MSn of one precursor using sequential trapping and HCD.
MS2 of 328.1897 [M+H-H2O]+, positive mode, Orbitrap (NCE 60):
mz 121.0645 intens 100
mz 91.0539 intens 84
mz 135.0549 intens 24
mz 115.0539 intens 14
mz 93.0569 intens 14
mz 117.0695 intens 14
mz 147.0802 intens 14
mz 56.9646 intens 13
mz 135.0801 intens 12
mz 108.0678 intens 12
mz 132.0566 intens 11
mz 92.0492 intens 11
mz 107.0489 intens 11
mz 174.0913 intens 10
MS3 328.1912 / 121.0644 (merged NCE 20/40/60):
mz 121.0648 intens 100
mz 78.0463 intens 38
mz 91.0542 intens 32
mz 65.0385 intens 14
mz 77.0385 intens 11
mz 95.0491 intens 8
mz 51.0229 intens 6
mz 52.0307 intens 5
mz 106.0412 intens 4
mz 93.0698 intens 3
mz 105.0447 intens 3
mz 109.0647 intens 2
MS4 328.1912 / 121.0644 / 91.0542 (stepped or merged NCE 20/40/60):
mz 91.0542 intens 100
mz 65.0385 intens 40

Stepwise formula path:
C20H26NO3+, minus C12H17NO2 gives C8H9O+, minus CH2O gives C7H7+
{"formula": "C20H27NO4", "smiles": "COc1ccc(C(O)C(C)NC(C)C(O)c2ccc(OC)cc2)cc1"}
